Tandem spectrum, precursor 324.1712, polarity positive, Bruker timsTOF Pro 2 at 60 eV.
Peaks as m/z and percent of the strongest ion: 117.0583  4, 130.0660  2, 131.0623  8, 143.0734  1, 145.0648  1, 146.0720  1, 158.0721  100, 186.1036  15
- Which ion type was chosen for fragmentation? [M+H]+
- Monoisotopic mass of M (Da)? 323.1634
- Empirical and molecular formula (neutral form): C19H21N3O2
- What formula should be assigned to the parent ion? C19H22N3O2+
- What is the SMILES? Cc1ccc(OCC(O)Cn2nccc2-c2cccnc2)c(C)c1
